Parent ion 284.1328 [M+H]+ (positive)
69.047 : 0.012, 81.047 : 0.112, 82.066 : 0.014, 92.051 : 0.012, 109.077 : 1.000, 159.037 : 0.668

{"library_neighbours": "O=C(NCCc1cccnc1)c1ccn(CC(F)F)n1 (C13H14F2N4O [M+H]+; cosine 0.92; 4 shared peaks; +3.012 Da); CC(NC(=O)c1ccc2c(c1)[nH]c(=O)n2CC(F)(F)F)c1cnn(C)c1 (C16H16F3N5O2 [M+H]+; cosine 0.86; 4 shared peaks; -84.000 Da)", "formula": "C12H15F2N5O", "smiles": "C(CC)(NC(=O)c1cc(C(F)F)n(C)n1)c1ncc[nH]1", "instrument": "Bruker timsTOF Pro 2", "collision_energy": "40 eV", "ccs": "165.8"}
